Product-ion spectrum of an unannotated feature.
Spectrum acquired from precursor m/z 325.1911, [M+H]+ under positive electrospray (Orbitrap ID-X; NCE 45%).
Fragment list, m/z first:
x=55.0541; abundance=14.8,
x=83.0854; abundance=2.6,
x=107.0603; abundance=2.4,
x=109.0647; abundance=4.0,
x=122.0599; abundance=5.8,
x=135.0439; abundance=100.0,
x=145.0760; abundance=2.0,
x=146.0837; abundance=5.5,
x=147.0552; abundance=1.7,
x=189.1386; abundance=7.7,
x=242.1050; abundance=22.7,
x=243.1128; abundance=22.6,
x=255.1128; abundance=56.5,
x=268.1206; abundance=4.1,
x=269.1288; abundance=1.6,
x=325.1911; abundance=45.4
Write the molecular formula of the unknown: C20H24N2O2. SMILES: COc1ccc(C(=O)Nc2ccc(N3CCCCC3C)cc2)cc1.
